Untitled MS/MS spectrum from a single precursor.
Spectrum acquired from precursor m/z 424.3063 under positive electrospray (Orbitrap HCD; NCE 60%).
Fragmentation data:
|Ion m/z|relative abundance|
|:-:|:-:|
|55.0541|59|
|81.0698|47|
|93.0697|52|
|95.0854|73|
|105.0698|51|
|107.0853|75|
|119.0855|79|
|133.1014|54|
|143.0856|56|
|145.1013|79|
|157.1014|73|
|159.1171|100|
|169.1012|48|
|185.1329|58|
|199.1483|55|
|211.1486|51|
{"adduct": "[M+NH4]+", "formula": "C24H38O5", "smiles": "CC(CCC(=O)O)C1CCC2C3C(O)CC4CC(=O)CCC4(C)C3CC(O)C12C", "name": "7 alpha,12alpha-Dihydroxy-3-ketocholanic acid", "reported_from": "Pimelobacter simplex"}
